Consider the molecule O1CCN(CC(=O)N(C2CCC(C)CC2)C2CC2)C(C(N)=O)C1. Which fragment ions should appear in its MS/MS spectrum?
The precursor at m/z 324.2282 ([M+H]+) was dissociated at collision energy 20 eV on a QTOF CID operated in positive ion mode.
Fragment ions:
Masse 86.061 Int. 5 "C4H8NO+"
Masse 98.060 Int. 8 "C5H8NO+"
Masse 115.087 Int. 3 "C5H11N2O+"
Masse 143.082 Int. 25 "C6H11N2O2+"
Masse 154.160 Int. 5 "C10H20N+"
Masse 183.114 Int. 2 "C9H15N2O2+"
Masse 279.207 Int. 100 "C16H27N2O2+"
Masse 324.228 Int. 36 "C17H30N3O3+"
